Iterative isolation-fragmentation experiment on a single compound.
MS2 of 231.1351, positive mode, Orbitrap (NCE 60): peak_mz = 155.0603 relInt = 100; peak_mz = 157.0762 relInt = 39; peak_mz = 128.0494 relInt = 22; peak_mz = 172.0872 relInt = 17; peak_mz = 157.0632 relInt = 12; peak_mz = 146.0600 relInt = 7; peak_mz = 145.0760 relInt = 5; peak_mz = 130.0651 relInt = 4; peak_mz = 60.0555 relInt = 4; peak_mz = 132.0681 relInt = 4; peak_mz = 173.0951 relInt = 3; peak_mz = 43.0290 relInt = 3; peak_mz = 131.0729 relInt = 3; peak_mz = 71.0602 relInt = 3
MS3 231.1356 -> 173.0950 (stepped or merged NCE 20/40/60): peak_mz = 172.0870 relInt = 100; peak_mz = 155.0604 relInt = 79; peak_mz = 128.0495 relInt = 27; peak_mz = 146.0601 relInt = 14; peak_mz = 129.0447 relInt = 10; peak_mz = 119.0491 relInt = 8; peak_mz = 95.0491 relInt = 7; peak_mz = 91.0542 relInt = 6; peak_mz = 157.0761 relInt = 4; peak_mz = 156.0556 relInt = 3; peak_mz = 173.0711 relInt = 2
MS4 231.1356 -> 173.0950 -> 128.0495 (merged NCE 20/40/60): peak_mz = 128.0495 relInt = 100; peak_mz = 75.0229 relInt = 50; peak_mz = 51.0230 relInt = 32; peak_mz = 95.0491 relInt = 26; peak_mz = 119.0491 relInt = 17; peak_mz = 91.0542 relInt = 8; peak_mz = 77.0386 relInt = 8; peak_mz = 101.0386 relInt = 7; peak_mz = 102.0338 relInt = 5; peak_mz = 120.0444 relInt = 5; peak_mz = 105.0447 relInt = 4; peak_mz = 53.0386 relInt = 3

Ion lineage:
C11H15N6+ -(CH4N3)-> C10H11N3+ -(CH5N2)-> C9H6N+
adduct	[M+H]+
formula	C11H14N6
smiles	N=C(N)c1cccc2c1CCC2=NN=C(N)N
name	Sardomozide
